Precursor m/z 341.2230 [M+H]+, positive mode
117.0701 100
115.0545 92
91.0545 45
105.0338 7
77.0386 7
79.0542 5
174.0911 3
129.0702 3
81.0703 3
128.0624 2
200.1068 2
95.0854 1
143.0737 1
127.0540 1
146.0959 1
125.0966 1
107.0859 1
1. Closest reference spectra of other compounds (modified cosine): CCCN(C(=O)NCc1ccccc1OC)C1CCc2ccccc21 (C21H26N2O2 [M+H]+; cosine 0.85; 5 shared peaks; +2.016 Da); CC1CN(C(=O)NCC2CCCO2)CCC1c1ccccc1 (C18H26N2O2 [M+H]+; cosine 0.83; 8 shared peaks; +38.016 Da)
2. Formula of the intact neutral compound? C21H28N2O2
3. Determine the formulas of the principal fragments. 174.0911 C11H12NO+, 105.0338 C7H5O+, 91.0545 C7H7+, 79.0542 C6H7+, 77.0386 C6H5+
4. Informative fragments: 77.0386 = phenyl
5. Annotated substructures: secondary amine, benzene ring
6. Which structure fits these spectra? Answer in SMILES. CCc1nc(C(C)NC2CCCC3OCCC23)oc1-c1ccccc1
7. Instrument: Bruker timsTOF Pro 2
8. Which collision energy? 60 eV
9. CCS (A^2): 190.0
